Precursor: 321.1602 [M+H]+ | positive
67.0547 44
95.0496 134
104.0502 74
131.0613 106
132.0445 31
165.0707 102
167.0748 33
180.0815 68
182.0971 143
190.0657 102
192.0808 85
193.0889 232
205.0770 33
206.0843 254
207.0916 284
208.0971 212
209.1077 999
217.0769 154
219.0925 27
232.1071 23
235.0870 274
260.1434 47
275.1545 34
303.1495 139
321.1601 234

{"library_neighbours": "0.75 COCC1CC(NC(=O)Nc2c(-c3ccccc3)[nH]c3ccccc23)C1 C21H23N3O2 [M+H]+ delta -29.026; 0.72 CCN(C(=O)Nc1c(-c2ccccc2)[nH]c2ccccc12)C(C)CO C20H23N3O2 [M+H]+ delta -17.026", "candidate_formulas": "C11H22FN6O2P (+1.0 ppm), C20H20N2O2 (+1.4 ppm), C18H25O3P (-3.8 ppm), C18H19F3N2 (+9.0 ppm), C15H18F2N6 (-9.9 ppm); 35 CHNOPSFCl formulas within 10 ppm", "formula": "C20H20N2O2", "fragments": "235.0870 C15H11N2O+, 209.1077 C14H13N2+, 207.0916 C14H11N2+, 206.0843 C14H10N2+, 193.0889 C14H11N+", "groups": "amide, alcohol, benzene ring, indole", "name": "2-cyclobutyl-2-hydroxy-N-(2-phenyl-1H-indol-3-yl)acetamide", "smiles": "c1ccc(-c2[nH]c3ccccc3c2NC(=O)C(O)C2CCC2)cc1", "instrument": "Bruker timsTOF Pro 2", "collision_energy": "stepped 20/40/60 eV", "ccs": "177.1"}
